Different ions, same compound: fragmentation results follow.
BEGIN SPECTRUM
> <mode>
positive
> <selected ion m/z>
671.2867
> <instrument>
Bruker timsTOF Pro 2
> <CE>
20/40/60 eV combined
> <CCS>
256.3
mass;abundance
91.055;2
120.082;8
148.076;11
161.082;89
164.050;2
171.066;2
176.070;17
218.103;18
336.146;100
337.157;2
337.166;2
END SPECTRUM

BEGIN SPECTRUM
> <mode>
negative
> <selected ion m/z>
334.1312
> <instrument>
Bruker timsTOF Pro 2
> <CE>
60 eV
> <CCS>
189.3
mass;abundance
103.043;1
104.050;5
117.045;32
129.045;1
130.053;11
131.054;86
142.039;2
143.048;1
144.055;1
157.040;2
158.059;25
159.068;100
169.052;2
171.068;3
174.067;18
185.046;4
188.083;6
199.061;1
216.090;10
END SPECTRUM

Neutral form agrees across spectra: 335.1397 from 671.2867 as [2M+H]+, 335.1385 from 334.1312 as [M-H]-.
Q: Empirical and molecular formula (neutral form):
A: C18H17N5O2
Q: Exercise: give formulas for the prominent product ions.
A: from the [M-H]- precursor, 216.090 C10H10N5O-; 159.068 C8H7N4-; 130.053 C8H6N2-; 117.045 C7H5N2-; 104.050 C7H6N-
Q: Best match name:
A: 2-phenyl-N-({[4-(4H-1,2,4-triazol-3-yl)phenyl]carbamoyl}methyl)acetamide
Q: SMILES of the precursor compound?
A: O=C(Cc1ccccc1)NCC(=O)Nc1ccc(-c2nnc[nH]2)cc1
